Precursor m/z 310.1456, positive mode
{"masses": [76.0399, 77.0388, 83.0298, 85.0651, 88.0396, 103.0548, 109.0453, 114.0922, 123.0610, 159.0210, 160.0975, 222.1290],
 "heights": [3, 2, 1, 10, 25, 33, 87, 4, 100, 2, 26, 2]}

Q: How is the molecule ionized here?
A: [M+H]+
Q: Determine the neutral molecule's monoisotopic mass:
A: 309.1376
Q: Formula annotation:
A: C16H20FNO4
Q: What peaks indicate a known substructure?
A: 109.0453 = fluorobenzyl, 77.0388 = phenyl
Q: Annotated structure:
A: O=C(O)CN(C(=O)CCc1ccc(F)cc1)C1CCOCC1
Q: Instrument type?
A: Bruker timsTOF Pro 2
Q: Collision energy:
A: 40 eV
Q: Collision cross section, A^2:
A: 169.1
